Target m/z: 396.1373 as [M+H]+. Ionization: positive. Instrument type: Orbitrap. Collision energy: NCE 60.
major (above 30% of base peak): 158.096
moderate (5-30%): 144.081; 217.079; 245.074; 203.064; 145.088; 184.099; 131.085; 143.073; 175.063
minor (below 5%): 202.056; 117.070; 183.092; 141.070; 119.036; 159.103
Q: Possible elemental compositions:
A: C21H21N3O3S (-0.9 ppm), C23H22ClNO3 (+3.0 ppm), C12H21F4N3O7 (-3.9 ppm); 65 CHNOPSFCl formulas within 5 ppm
Q: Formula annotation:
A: C21H21N3O3S
Q: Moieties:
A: amide, thioether, benzene ring, imidazole
Q: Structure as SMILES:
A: Cc1cccc(-n2ccnc2SCC(=O)Nc2ccc3c(c2)OCCO3)c1C
